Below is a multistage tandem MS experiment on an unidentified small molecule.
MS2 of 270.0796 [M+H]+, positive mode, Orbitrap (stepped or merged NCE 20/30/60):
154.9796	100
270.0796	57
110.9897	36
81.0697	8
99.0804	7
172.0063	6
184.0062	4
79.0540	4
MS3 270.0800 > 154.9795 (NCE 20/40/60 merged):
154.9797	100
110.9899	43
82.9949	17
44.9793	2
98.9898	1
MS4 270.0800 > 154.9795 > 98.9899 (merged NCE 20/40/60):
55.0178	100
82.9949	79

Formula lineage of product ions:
C12H16NO4S+ -(C6H13NO)-> C6H3O3S+ -(C2O2)-> C4H3OS+
- Formula: C12H15NO4S
- Best-matching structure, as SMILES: O=C(O)c1ccc(C(=O)NCC2CCCOC2)s1
